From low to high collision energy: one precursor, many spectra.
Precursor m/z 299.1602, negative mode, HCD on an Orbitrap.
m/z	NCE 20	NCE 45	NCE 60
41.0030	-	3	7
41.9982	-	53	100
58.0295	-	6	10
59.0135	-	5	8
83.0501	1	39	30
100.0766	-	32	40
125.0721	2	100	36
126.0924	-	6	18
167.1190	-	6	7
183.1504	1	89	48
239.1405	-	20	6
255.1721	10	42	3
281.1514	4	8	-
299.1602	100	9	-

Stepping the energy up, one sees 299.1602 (C14H23N2O5-) lose its lead to 41.9982 (CNO-).
Question: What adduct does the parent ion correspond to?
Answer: [M-H]-
Question: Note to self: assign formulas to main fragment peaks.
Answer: 255.1721 C13H23N2O3-, 239.1405 C12H19N2O3-, 183.1504 C10H19N2O-, 126.0924 C7H12NO-, 125.0721 C6H9N2O-, 100.0766 C5H10NO-, 83.0501 C5H7O-, 41.9982 CNO-
Question: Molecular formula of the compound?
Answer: C14H24N2O5
Question: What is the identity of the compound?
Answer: 5-{[1-(ethoxycarbonyl)piperidin-4-yl]amino}-3-methyl-5-oxopentanoic acid
Question: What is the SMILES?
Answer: CCOC(=O)N1CCC(NC(=O)CC(C)CC(=O)O)CC1
